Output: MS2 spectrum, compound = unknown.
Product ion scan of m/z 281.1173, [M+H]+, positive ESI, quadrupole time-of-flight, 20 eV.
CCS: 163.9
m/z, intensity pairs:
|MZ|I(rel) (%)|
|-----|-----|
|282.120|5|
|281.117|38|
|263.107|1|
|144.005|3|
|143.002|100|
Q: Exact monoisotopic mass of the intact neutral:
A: 280.1091
Q: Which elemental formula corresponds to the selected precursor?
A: C13H18ClN4O+
Q: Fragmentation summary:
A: 143.002 C5H4ClN2O+
Q: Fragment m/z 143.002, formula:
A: C5H4ClN2O+
Q: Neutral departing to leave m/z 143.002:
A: C8H14N2
Q: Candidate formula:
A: C13H17ClN4O
Q: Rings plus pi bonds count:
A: 7
Q: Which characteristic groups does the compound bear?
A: amide, nitrile, pyrazole, aryl chloride
Q: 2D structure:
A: Cn1cc(Cl)c(C(=O)NCC2(C#N)CCCCC2)n1
